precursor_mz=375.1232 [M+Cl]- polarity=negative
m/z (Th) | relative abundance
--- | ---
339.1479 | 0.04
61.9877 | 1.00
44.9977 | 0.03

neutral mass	340.1535
candidate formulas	C18H20N4O3 (+0.8 ppm), C12H26Cl2N6O (-2.1 ppm), C13H20F4N4O2 (+4.6 ppm); 25 CHNOPSFCl formulas within 5 ppm
formula	C18H20N4O3
smiles	Cc1ccc(CCNC(=O)Cn2c(C)nc3onc(C)c3c2=O)cc1
name	2-{3,6-DIMETHYL-4-OXO-4H,5H-[1,2]OXAZOLO[5,4-D]PYRIMIDIN-5-YL}-N-[2-(4-METHYLPHENYL)ETHYL]ACETAMIDE
instrument	Orbitrap ID-X
collision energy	NCE 15%
